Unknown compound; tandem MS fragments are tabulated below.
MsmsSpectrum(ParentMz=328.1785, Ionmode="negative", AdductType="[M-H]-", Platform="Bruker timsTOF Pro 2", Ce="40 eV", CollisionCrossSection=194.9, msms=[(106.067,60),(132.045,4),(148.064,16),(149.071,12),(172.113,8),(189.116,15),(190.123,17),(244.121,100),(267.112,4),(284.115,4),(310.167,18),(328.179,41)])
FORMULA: C17H23N5O2
SMILES: N(C(=O)CC(C)C)c1ccc(C(=O)NCc2cnn(C)n2)cc1C
